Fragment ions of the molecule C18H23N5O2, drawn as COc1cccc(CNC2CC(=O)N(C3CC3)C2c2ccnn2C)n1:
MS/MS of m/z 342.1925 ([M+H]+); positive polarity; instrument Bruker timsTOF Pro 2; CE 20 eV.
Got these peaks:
 Peak m/z  Relative       Ion
 122.0608        11   C7H8NO+
 139.0872        61 C7H11N2O+
 176.1191        27 C10H14N3+
 204.1140       100 C11H14N3O+
 342.1917         2 C18H24N5O2+
